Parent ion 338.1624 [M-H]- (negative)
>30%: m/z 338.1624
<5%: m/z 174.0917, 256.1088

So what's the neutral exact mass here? 339.1695. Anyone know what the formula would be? C18H21N5O2. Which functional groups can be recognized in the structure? amide, benzene ring, pyrazole. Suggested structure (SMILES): CC(=NNC(=O)c1ccn(C)n1)c1ccc(NC(=O)C2CCC2)cc1. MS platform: Orbitrap ID-X. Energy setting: NCE 20.
